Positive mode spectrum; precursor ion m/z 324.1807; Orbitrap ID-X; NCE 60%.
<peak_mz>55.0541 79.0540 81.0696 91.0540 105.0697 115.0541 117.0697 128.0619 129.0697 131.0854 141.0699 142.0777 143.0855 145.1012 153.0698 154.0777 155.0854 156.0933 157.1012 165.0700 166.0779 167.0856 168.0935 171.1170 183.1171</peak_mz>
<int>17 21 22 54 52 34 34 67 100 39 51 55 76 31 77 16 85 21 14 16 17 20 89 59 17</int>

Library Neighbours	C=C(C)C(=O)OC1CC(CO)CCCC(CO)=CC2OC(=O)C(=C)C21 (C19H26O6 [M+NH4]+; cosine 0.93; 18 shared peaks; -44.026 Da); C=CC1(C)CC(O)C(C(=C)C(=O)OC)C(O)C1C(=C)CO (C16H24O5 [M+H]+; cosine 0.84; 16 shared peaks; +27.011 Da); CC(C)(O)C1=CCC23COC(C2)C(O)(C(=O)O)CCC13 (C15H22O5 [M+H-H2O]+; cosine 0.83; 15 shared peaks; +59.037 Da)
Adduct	[M+NH4]+
Formula	C17H22O5
Smiles	C=C1C(=O)OC2C=C(COC(C)=O)CCC=C(CO)CCC12
Name	Perymeniolide
Reported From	Perymenium mendezii, Dicoma tomentosa and 2 more
